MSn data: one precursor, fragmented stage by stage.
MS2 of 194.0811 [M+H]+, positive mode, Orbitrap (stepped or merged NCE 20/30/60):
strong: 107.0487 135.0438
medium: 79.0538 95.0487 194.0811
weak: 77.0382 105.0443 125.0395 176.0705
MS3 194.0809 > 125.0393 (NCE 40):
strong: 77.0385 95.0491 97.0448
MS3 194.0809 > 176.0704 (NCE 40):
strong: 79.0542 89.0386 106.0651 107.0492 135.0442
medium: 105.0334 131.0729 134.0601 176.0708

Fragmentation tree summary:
C10H12NO3+ -(H2O)-> C10H10NO2+
Q: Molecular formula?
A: C10H11NO3
Q: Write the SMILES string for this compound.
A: CC(=O)NCc1ccc(C(=O)O)cc1
Q: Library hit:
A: 4-(acetamidomethyl)benzoic acid
